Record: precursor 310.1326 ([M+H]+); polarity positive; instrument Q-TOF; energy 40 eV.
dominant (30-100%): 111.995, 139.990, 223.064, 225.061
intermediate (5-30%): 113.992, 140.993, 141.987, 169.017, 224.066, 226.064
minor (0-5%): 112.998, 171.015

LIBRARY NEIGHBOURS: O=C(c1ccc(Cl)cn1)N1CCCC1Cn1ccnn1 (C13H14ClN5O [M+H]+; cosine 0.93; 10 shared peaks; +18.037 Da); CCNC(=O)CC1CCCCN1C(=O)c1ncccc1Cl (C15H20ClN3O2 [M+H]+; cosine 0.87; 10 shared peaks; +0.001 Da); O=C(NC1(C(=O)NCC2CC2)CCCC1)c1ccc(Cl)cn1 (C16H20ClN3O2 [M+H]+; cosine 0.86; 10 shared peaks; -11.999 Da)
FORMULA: C15H20ClN3O2
SMILES: O=C(c1ccc(Cl)cn1)N1CCCC1CN1CCOCC1
